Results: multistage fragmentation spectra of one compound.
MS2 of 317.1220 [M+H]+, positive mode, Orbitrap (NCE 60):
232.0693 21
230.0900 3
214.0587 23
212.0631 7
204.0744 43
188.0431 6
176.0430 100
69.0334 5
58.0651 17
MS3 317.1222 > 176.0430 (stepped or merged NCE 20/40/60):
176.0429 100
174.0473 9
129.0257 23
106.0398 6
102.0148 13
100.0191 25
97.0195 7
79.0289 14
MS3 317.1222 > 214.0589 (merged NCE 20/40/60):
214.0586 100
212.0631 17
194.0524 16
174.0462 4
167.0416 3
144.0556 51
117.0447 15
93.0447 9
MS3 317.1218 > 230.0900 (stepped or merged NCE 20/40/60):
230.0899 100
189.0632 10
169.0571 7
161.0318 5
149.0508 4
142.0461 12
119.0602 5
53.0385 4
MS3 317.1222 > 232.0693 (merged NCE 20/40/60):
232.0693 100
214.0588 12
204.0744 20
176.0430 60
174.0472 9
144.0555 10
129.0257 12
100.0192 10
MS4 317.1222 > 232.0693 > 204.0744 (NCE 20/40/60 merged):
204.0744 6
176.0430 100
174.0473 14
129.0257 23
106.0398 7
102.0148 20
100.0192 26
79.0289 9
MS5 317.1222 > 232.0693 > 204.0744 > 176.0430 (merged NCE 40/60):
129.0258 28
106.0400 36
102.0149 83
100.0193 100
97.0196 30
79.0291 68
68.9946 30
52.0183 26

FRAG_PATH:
C13H16F3N4O2+ -(C7H11NO2)-> C6H5F3N3+
C13H16F3N4O2+ -(C4H9NO2)-> C9H7F3N3+
C13H16F3N4O2+ -(C4H7NO)-> C9H9F3N3O+ -(CO)-> C8H9F3N3+ -(C2H4)-> C6H5F3N3+
{"formula": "C13H15F3N4O2", "smiles": "O=C(NC1CC1)C1CN(c2nccc(C(F)(F)F)n2)CCO1", "name": "N-cyclopropyl-4-[4-(trifluoromethyl)pyrimidin-2-yl]morpholine-2-carboxamide"}
